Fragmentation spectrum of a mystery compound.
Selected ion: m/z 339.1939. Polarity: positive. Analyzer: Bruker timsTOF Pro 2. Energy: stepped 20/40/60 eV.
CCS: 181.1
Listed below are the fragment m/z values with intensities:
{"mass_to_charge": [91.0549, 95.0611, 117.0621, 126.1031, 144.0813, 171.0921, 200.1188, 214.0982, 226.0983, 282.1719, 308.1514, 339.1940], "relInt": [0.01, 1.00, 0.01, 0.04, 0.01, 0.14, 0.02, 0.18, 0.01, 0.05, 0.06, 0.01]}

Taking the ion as [M+H]+, the neutral mass is 339.1939 - 1.0073 = 338.1866 Da.
10 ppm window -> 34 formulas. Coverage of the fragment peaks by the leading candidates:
C15H23FN6O2 -0.1 ppm, 99%
C15H31FN2OS2 +1.3 ppm, 89%
C10H24ClFN10 +2.4 ppm, 98%
C18H22N6O +3.3 ppm, 99%
C10H26N8O3S +5.2 ppm, 98%
Equal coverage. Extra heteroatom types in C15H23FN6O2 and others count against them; C18H22N6O stands (+3.3 ppm, RDBE 11).
So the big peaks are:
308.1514 C17H18N5O+, loss of methylamine (CH5N)
214.0982 C12H12N3O+, loss of C6H11N3
171.0921 C11H11N2+, loss of C7H12N4O
126.1031 C6H12N3+, loss of C12H11N3O
95.0611 C5H7N2+, loss of C13H16N4O
The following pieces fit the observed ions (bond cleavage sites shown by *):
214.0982 *C(=O)NCCc1ccn(-c2ccccc2)n1
171.0921 *CCc1ccn(-c2ccccc2)n1
126.1031 *N(C)Cc1cnn(C)c1
95.0611 *Cc1cnn(C)c1
ID: CN(Cc1cnn(C)c1)C(=O)NCCc1ccn(-c2ccccc2)n1  FORMULA: C18H22N6O
